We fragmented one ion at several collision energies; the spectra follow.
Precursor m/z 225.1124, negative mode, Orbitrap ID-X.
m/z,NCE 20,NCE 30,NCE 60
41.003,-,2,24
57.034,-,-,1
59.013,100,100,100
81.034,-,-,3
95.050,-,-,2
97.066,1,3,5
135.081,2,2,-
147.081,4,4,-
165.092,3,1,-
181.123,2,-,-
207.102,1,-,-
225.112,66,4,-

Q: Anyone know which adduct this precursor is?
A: [M-H]-
Q: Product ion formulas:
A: 59.013 C2H3O2-, 41.003 C2HO-
Q: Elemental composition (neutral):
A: C12H18O4
Q: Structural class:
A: Lineolic acids and derivatives
Q: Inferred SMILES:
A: O=C(O)CC1CCC(=O)C1CC=CCCO
Q: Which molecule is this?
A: 12-hydroxyjasmonic acid
Q: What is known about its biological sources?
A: Solanum tuberosum, Solanum lycopersicum and 3 more
